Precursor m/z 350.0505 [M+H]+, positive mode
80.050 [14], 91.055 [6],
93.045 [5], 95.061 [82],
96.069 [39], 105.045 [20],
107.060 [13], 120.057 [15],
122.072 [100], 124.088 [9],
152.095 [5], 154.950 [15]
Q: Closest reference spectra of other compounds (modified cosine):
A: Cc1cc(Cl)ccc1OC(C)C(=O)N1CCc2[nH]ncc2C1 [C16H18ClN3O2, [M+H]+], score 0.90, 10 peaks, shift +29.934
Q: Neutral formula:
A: C15H16BrN3O2
Q: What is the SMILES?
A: c1(OC(C)C(=O)N2CCc3[nH]ncc3C2)cccc(Br)c1
Q: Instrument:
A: Bruker timsTOF Pro 2
Q: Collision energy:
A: 60 eV
Q: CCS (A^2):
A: 165.2
